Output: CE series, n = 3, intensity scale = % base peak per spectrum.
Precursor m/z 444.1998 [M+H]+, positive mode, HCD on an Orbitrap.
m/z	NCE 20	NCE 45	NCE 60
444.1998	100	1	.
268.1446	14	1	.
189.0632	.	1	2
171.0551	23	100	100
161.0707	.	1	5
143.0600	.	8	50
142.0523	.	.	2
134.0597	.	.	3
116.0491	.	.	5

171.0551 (C10H7N2O+) becomes the base peak at high energy, while 444.1998 (C23H25F3N5O+) holds that role at low energy.
{"fragments": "268.1446 C16H18N3O+; 171.0551 C10H7N2O+; 143.0600 C9H7N2+", "formula": "C23H24F3N5O", "smiles": "CN(CC1CCN(C(=O)c2cccc(-n3cccn3)c2)CC1)c1cc(C(F)(F)F)ccn1"}
